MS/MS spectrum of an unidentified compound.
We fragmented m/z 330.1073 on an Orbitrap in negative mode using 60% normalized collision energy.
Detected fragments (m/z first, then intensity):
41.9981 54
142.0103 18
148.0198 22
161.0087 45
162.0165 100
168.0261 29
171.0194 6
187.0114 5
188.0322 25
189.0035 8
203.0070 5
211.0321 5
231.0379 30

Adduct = [M-H]-
Formula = C14H16F3N3O3
Groups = amide, pyridine, pyrrolidine, trifluoromethyl
Smiles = [nH]1cc(C(=O)NC(C)C(=O)N2CCCC2)cc(C(F)(F)F)c1=O
Name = 6-oxo-N-[(2S)-1-oxo-1-(pyrrolidin-1-yl)propan-2-yl]-5-(trifluoromethyl)-1,6-dihydropyridine-3-carboxamide
